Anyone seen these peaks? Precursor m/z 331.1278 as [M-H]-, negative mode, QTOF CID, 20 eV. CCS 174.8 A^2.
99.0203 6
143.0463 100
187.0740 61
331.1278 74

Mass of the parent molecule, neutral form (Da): 332.1348
Candidate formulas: C15H19F3N2O3 (+0.9 ppm), C12H24Cl2F2N4 (+1.4 ppm), C15H22F2N2O2S (-5.8 ppm); 61 CHNOPSFCl formulas within 10 ppm
Q: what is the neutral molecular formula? C15H19F3N2O3
Annotated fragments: 187.0740 C10H10F3-; 143.0463 C5H7N2O3-; 99.0203 C3H3N2O2-
Which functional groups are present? amide; alcohol; benzene ring; trifluoromethyl
Canonical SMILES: CC(C)(C(=O)NCC(=O)NCCO)c1cccc(C(F)(F)F)c1
